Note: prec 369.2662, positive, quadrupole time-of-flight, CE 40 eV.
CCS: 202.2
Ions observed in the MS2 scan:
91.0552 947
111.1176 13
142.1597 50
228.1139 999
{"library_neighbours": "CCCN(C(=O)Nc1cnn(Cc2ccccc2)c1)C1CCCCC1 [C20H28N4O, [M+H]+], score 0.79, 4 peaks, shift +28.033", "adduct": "[M+H]+", "formula": "C22H32N4O", "fragments": "228.1139 C13H14N3O+; 142.1597 C9H20N+; 91.0552 C7H7+", "groups": "urea, benzene ring, imidazole", "name": "3-[2-(1-benzyl-1H-imidazol-2-yl)ethyl]-1-(4,4-dimethylcyclohexyl)-1-methylurea", "smiles": "CN(C(=O)NCCc1nccn1Cc1ccccc1)C1CCC(C)(C)CC1"}
